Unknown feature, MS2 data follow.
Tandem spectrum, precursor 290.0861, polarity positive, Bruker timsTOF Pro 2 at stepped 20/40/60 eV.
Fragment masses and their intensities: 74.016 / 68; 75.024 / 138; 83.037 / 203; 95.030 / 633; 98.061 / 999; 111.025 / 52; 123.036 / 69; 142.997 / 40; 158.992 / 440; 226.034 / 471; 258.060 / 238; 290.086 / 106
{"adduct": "[M+H]+", "precursor_ion": "C12H17FNO4S+", "fragments": "258.060 C11H13FNO3S+; 226.034 C10H9FNO2S+; 158.992 C6H4FO2S+; 98.061 C5H8NO+; 95.030 C6H4F+", "neutral_losses": "CH4O (methanol) to 258.060", "formula": "C12H16FNO4S", "groups": "methoxy, sulfonamide, benzene ring, pyrrolidine, aryl fluoride", "smiles": "COC1CN(S(=O)(=O)c2ccccc2F)CC1OC", "name": "1-(2-fluorobenzenesulfonyl)-3,4-dimethoxypyrrolidine"}
